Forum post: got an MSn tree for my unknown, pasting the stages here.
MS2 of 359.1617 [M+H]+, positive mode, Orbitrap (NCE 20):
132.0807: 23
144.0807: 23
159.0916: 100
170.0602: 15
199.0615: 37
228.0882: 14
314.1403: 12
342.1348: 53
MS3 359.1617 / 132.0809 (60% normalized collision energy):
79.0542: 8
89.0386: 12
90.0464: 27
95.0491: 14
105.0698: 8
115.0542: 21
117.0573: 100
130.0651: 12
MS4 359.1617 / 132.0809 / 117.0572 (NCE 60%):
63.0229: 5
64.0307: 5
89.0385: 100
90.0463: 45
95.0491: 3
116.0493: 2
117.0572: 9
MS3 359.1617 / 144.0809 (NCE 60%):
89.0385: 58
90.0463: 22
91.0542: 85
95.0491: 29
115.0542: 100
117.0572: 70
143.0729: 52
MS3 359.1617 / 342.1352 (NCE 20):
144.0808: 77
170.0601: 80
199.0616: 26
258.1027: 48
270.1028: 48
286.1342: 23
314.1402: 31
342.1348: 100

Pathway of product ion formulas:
C20H19N6O+, minus C11H9N5O gives C9H10N+, minus CH3 gives C8H7N+
C20H19N6O+, minus C10H9N5O gives C10H10N+
C20H19N6O+, minus H3N gives C20H16N5O+
formula: C20H18N6O
class: Indoles and derivatives / Tryptamines and derivatives
smiles: NC(Cc1c[nH]c2ccccc12)C(=O)NN=Cc1ccc2nccnc2c1
name: Rhosin
